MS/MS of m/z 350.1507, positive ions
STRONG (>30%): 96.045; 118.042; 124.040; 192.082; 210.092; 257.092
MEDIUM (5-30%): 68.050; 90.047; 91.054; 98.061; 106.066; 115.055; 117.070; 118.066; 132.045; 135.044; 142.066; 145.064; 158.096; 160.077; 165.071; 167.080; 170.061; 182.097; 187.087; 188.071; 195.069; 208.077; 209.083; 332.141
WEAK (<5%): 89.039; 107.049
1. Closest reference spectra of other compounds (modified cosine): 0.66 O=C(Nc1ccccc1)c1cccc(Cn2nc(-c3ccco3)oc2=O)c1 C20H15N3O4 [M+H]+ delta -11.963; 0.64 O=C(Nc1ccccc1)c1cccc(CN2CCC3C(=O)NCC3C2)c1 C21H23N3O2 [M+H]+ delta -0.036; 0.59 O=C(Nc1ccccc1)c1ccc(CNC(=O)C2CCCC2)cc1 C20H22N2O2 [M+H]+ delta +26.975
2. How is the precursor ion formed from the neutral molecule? [M+H]+
3. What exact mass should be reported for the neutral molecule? 349.1426
4. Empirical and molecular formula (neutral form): C20H19N3O3
5. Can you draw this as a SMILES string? Cc1nc(C)c(C(=O)NCc2cccc(C(=O)Nc3ccccc3)c2)o1
6. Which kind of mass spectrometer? Bruker timsTOF Pro 2
7. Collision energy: 40 eV
8. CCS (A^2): 186.8
